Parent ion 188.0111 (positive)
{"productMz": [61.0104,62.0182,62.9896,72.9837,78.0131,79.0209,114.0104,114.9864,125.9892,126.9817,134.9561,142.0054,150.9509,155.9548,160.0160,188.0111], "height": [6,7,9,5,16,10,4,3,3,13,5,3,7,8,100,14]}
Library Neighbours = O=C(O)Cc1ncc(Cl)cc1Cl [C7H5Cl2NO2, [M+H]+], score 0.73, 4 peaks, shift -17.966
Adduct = [M+H]+
Formula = C7H6ClNO3
Precursor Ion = C7H7ClNO3+
Smiles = COc1ccc(Cl)c(C(=O)O)n1
Instrument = Orbitrap ID-X
Collision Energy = NCE 30%
